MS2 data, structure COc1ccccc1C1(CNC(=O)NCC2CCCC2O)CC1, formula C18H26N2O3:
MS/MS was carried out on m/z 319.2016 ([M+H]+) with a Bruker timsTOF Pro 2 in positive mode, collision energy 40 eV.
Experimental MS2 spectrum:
178.1233;51 "C11H16NO+" / 163.0992;7 "C10H13NO+" / 161.0970;100 "C11H13O+" / 146.0731;34 "C10H10O+" / 133.0656;33 "C9H9O+"
131.0859;7 "C10H11+" / 131.0494;6 "C9H7O+" / 130.0766;7 "C10H10+" / 129.0700;11 "C10H9+" / 121.0651;32 "C8H9O+"
119.0495;15 "C8H7O+" / 118.0655;8 "C8H8N+" / 116.1077;31 "C6H14NO+" / 107.0493;18 "C7H7O+" / 105.0703;57 "C8H9+"
98.0969;79 "C6H12N+" / 91.0546;34 "C7H7+" / 81.0699;65 "C6H9+" / 79.0543;16 "C6H7+" / 70.0653;9 "C4H8N+"
CCS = 174.1
